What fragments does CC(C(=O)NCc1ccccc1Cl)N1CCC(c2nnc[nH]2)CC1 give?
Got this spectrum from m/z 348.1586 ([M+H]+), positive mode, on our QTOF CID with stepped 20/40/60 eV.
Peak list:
- strong, >30%: 179.130; 348.159
- medium, 5-30%: 110.097; 122.072; 136.087
- weak, <5%: 108.056
